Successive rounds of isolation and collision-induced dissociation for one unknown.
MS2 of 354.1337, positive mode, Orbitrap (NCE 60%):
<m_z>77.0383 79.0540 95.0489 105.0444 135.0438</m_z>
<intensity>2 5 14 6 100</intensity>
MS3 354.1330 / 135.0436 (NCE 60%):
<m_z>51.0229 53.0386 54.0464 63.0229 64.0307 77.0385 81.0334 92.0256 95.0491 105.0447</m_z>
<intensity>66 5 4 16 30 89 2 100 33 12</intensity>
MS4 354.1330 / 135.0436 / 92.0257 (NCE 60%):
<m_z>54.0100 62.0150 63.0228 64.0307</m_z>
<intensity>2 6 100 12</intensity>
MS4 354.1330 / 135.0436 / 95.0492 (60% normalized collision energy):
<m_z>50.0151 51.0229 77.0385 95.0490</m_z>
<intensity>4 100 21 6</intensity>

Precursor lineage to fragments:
C20H20NO5+, minus C12H13NO3 gives C8H7O2+, minus C2H3O gives C6H4O+
C20H20NO5+, minus C12H13NO3 gives C8H7O2+, minus C2O gives C6H7O+
ADDUCT	[M+H]+
FORMULA	C20H19NO5
CLASS	Benzofurans
SMILES	CCOC(=O)c1oc2cc(NC(=O)c3ccccc3OC)ccc2c1C
